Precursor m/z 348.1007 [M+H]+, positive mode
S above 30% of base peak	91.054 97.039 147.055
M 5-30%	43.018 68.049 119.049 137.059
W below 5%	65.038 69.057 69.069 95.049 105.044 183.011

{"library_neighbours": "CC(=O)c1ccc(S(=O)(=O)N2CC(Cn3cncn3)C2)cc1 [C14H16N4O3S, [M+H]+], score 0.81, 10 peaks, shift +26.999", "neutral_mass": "347.0940", "formula": "C16H17N3O4S", "precursor_ion": "C16H18N3O4S+", "fragments": "147.055 C8H7N2O+, 97.039 C4H5N2O+, 91.054 C7H7+", "rdbe": "10", "smiles": "c1cc(C(C)=O)ccc1S(=O)(=O)N1CCC(Oc2ncccn2)C1", "instrument": "Orbitrap ID-X", "collision_energy": "60% (normalized)"}
